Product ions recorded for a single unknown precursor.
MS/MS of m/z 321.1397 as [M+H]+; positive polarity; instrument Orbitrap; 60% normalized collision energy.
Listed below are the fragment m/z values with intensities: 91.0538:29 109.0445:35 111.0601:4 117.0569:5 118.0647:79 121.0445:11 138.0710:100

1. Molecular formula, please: C17H18F2N2O2
2. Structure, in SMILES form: COC(CNC(=O)NCc1ccc(F)cc1)c1cccc(F)c1
